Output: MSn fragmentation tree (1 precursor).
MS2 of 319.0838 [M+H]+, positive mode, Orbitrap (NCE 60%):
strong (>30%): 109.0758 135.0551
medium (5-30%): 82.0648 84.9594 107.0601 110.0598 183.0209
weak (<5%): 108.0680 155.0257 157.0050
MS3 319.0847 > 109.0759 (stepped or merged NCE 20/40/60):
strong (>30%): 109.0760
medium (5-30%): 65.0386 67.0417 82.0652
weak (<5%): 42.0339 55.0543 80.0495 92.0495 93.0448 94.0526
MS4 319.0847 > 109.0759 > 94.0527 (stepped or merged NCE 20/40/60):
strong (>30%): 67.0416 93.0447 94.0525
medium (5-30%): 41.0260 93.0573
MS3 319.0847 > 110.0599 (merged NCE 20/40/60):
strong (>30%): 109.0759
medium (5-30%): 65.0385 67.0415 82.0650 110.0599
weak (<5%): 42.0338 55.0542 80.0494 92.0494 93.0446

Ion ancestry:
C16H16ClN2O3+ -(C10H7ClO3)-> C6H9N2+ -(CH3)-> C5H6N2+
1. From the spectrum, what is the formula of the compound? C16H15ClN2O3
2. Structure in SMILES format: Cc1ccncc1NC(=O)Cc1cc(Cl)c2c(c1)OCCO2
